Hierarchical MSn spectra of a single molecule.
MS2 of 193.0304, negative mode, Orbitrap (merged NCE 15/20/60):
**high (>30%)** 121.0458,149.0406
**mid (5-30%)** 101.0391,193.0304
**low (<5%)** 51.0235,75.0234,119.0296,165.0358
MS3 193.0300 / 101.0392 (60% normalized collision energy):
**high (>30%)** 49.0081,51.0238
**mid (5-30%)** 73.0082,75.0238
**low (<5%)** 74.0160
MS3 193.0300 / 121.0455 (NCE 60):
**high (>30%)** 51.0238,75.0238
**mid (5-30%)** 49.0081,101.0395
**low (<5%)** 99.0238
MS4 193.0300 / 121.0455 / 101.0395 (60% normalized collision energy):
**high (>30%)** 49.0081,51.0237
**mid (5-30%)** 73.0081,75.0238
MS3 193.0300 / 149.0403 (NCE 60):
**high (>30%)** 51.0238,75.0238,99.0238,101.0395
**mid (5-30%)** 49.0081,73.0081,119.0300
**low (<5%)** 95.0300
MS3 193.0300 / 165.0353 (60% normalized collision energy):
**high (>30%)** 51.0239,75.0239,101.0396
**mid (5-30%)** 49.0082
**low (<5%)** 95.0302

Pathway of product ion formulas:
C10H6FO3-, minus C2HFO3 gives C8H5-
C10H6FO3-, minus C2O3 gives C8H6F-, minus FH gives C8H5-
C10H6FO3-, minus CO2 gives C9H6FO-
C10H6FO3-, minus CO gives C9H6FO2-
1. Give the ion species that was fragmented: [M-H]-
2. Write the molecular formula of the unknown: C10H7FO3
3. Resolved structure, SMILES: Cc1c(C(=O)O)oc2c(F)cccc12
